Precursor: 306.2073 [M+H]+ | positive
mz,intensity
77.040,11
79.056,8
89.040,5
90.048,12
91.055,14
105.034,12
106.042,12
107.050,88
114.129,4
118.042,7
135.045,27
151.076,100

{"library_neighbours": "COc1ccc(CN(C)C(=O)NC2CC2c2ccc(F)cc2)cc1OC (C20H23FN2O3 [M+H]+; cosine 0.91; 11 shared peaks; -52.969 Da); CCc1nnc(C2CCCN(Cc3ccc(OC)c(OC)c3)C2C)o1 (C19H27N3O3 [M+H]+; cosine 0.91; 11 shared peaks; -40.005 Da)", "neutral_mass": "305.1991", "formula": "C18H27NO3", "fragments": "151.076 C9H11O2+, 135.045 C8H7O2+, 107.050 C7H7O+, 105.034 C7H5O+, 91.055 C7H7+", "rdbe": "6", "smiles": "COc1ccc(CCC(=O)N2CCCCCCC2)cc1OC", "name": "1-(azocan-1-yl)-3-(3,4-dimethoxyphenyl)propan-1-one", "instrument": "Bruker timsTOF Pro 2", "collision_energy": "60 eV", "ccs": "177.1"}
